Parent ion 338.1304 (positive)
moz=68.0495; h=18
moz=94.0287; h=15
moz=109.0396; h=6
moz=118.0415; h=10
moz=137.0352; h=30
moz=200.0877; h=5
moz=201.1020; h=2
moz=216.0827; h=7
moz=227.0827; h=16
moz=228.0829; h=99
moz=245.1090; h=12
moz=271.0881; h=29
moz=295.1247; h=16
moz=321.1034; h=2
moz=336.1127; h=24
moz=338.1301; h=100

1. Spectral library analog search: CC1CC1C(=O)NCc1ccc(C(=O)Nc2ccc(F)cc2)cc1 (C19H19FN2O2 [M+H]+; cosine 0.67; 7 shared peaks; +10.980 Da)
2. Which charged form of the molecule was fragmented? [M+H]+
3. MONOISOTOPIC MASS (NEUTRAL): 337.1227
4. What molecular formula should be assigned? C19H16FN3O2
5. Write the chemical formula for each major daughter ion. 271.0881 C15H12FN2O2+, 228.0829 C14H11FNO+, 68.0495 C4H6N+
6. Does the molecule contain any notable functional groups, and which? amide; benzene ring; aryl fluoride
7. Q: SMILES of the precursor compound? O=C(Nc1ccc(F)cc1)c1ccc(CNC(=O)c2ccc[nH]2)cc1
8. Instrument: Bruker timsTOF Pro 2
9. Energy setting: 20 eV
10. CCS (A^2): 189.3
